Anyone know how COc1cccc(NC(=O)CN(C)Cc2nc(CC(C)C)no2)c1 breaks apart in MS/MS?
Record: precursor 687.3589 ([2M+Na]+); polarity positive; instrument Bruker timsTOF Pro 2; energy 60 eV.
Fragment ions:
|MZ|Intensity|
|---:|---:|
|136.0752|20|
|182.1293|6|
|207.1146|14|
|229.0980|8|
|258.0996|5|
|355.1733|100|
CCS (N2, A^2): 257.6
